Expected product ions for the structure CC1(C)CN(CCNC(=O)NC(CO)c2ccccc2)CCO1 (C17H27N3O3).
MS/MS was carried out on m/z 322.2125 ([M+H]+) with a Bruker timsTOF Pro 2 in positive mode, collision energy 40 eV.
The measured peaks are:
>30%	87.0561 / 185.1292
5-30%	103.0549 / 116.1074 / 121.0654 / 142.1233 / 207.1137
<5%	79.0551 / 84.0817 / 98.0971 / 141.1029 / 159.1498
